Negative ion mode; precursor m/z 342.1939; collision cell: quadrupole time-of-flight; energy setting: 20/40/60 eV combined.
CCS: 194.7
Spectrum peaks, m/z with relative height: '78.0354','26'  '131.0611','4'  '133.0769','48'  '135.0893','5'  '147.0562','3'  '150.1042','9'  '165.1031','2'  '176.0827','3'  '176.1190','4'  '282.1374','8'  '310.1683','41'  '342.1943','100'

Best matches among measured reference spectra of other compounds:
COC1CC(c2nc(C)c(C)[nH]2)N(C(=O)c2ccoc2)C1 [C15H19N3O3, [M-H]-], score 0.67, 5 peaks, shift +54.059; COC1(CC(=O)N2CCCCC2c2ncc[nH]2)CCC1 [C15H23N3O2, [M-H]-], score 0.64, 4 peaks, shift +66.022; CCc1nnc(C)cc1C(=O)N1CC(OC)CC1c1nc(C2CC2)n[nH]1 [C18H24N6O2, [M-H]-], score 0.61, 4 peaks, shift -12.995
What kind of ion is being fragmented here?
[M-H]-
Possible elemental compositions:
C18H25N5O2 (+1.0 ppm), C14H30FNO7 (+1.6 ppm), C15H26FN5O3 (-2.3 ppm); 28 CHNOPSFCl formulas within 10 ppm
Suggest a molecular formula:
C18H25N5O2
Precursor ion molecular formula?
C18H24N5O2-
Annotate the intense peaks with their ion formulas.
310.1683 C17H20N5O-, 282.1374 C15H16N5O-, 176.0827 C9H10N3O-, 150.1042 C8H12N3-, 133.0769 C8H9N2-, 131.0611 C8H7N2-, 78.0354 C5H4N-
Best-matching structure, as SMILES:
COCCN(Cc1cccnc1)C(=O)Nc1cnc(C(C)(C)C)nc1
Any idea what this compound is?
1-(2-tert-butylpyrimidin-5-yl)-3-(2-methoxyethyl)-3-[(pyridin-3-yl)methyl]urea
